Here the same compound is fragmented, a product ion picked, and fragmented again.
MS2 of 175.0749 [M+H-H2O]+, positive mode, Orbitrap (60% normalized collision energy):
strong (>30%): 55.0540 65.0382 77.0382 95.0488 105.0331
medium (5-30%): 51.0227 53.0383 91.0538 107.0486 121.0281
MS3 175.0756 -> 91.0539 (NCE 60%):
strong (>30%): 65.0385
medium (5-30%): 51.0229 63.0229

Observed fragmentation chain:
C11H11O2+ -(C4H4O2)-> C7H7+
MolecularFormula: C11H12O3. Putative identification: 2-cyclobutoxybenzoic acid. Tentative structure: O=C(O)c1ccccc1OC1CCC1.
